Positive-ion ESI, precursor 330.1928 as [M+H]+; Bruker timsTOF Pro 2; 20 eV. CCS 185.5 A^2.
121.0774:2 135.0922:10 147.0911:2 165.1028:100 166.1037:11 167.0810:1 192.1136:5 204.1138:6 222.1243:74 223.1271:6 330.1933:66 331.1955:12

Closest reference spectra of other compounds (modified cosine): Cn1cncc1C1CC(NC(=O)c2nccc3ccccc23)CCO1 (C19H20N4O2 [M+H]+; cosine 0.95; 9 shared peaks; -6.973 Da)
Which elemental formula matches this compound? C17H23N5O2
Annotated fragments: 222.1243 C11H16N3O2+; 165.1028 C9H13N2O+; 135.0922 C8H11N2+
What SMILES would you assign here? CN(C)c1ccnc(C(=O)NC2CCOC(c3cncn3C)C2)c1
